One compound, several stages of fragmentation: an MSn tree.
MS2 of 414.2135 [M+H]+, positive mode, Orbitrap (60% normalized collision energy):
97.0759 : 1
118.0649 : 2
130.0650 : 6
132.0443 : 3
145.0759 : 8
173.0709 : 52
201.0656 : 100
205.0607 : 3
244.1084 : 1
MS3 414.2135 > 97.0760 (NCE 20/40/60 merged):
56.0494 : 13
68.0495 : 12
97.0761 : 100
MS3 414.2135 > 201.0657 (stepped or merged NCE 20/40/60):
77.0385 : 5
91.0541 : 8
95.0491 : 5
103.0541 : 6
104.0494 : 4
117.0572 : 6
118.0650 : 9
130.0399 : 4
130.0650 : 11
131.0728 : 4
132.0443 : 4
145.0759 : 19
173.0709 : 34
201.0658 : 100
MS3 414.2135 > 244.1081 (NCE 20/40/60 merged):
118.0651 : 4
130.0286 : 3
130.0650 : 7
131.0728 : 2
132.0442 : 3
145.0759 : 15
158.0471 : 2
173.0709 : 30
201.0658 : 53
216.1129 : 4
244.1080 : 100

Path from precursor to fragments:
C21H28N5O4+ -(C16H19N3O4)-> C5H9N2+
C21H28N5O4+ -(C10H19N3O2)-> C11H9N2O2+
C21H28N5O4+ -(C8H14N2O2)-> C13H14N3O2+
formula: C21H27N5O4
smiles: Cc1c[nH]c(=O)n1-c1ccc(C(=O)N2CCN(CC(=O)N3CCOCC3)CC2)cc1
